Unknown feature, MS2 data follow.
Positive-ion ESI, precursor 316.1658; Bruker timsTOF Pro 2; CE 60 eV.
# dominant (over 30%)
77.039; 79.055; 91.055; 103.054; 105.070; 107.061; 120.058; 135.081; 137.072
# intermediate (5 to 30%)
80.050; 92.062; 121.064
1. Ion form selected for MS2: [M+H]+
2. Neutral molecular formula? C17H21N3O3
3. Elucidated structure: COc1ccc(CCNC(=O)Cn2cc3c(n2)CCOC3)cc1
